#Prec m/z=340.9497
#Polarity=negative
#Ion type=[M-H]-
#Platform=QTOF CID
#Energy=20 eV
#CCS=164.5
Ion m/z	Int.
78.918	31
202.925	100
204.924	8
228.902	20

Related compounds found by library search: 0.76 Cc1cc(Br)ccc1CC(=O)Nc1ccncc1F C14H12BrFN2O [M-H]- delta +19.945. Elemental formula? C13H9BrClFN2O. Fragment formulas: 78.918 Br-. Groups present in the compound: amide, benzene ring, pyridine, aryl fluoride, aryl chloride, aryl bromide. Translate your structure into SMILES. O=C(Cc1cc(Cl)ccc1Br)Nc1ccncc1F.
